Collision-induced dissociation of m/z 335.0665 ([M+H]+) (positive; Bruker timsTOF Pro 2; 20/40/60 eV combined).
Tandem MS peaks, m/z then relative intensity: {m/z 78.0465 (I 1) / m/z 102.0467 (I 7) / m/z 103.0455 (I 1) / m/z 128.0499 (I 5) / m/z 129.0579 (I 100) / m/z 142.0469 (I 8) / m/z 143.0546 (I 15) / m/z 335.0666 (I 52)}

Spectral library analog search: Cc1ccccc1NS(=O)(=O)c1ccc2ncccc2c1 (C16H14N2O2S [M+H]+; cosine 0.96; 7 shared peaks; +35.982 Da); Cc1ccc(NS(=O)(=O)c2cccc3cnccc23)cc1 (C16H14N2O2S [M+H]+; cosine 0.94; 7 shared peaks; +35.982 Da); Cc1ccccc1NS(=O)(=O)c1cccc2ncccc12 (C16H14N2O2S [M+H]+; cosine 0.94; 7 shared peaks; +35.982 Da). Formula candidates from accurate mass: C16H12F2N2O2S (+1.4 ppm), C15H14ClF3O3 (+2.6 ppm), C21H15ClS (+2.8 ppm); 109 CHNOPSFCl formulas within 10 ppm. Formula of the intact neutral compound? C16H12F2N2O2S. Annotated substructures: aniline nitrogen, sulfonamide, benzene ring, pyridine, aryl fluoride. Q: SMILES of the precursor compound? c1ccnc2ccc(S(=O)(=O)N(C)c3cc(F)ccc3F)cc12.
